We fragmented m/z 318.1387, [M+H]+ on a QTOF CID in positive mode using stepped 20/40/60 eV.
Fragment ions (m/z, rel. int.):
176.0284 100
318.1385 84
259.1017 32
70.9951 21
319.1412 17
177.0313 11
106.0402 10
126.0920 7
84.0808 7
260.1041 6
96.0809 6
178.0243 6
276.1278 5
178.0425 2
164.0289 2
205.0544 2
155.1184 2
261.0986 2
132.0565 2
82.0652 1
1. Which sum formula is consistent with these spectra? C15H19N5OS
2. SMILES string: CC(=O)NC1CCCN(Cc2csc(-c3ncccn3)n2)C1
3. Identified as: N-(1-{[2-(pyrimidin-2-yl)-1,3-thiazol-4-yl]methyl}piperidin-3-yl)acetamide
